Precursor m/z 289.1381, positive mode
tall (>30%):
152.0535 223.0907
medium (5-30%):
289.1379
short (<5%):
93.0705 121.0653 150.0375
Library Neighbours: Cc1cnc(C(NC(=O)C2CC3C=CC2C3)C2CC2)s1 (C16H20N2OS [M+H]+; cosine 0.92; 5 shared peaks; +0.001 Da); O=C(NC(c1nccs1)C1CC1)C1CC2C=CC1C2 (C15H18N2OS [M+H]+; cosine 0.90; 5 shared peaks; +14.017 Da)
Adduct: [M+H]+
Neutral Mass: 288.1296
Candidate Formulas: C12H23ClF2O3 (+1.5 ppm), C8H22ClFN6S (+3.1 ppm), C10H22F2N2O3S (-3.8 ppm), C16H20N2OS (+4.1 ppm); 28 CHNOPSFCl formulas within 10 ppm
Formula: C16H20N2OS
Rdbe: 8
Smiles: Cc1csc(C(NC(=O)C2CC3C=CC2C3)C2CC2)n1
Instrument: Bruker timsTOF Pro 2
Collision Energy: 20 eV
